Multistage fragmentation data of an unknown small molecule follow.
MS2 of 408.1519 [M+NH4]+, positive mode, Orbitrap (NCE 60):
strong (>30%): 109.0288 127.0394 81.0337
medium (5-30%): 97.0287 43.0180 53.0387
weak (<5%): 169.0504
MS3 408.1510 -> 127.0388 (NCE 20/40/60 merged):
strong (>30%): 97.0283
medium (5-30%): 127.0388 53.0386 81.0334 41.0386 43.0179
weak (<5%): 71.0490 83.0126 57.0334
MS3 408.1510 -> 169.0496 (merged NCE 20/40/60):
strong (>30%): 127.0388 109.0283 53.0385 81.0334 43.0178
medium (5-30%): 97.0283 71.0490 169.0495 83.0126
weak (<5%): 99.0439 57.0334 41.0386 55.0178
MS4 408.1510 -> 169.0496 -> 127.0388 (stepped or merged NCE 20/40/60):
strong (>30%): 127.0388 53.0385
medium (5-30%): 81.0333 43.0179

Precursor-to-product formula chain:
C16H26NO11+ -(C10H19NO8)-> C6H7O3+
C16H26NO11+ -(C8H17NO7)-> C8H9O4+ -(C2H2O)-> C6H7O3+
Question: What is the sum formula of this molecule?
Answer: C16H22O11
Question: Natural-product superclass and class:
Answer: Carbohydrates; Saccharides
Question: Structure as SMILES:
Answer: CC(=O)OCC1OC(OC(C)=O)C(OC(C)=O)C(OC(C)=O)C1OC(C)=O
Question: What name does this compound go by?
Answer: beta-D-Glucose pentaacetate
